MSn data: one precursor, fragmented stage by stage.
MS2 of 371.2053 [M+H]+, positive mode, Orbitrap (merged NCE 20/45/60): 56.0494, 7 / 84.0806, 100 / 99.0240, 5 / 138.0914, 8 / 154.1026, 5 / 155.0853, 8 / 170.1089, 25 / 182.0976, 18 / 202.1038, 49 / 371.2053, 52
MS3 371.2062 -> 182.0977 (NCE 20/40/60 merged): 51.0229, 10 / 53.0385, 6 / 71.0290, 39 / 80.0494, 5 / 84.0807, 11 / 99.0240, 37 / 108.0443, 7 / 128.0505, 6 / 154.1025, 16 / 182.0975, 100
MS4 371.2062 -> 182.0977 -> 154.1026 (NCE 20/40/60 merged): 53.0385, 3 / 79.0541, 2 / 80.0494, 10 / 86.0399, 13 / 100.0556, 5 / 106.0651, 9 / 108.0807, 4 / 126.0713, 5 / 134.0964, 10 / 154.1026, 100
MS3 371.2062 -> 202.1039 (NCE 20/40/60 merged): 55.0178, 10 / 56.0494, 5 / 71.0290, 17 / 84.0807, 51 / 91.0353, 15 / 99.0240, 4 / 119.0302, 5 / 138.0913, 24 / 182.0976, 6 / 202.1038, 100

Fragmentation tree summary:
C18H26F3N4O+ -(C8H13F2N3)-> C10H13FNO+ -(CO)-> C9H13FN+
C18H26F3N4O+ -(C8H12FN3)-> C10H14F2NO+
formula: C18H25F3N4O
smiles: CC(C)c1ncnc(N(C)C2CCCN(C(=O)C3CC(F)(F)C3)C2)c1F
